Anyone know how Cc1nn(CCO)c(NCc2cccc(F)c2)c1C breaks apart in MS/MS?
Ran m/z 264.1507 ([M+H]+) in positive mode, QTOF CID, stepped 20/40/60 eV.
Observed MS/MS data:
[83.0293, 74]
[95.0608, 20] C5H7N2+
[96.0558, 221]
[109.0451, 375] C7H6F+
[110.0716, 304] C5H8N3+
[111.0793, 409]
[124.0874, 189] C6H10N3+
[137.0949, 20]
[155.1056, 61] C7H13N3O+
[218.1092, 21] C12H13FN3+
[220.1249, 28] C12H15FN3+
[264.1512, 999] C14H19FN3O+
Ion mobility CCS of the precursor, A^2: 160.0
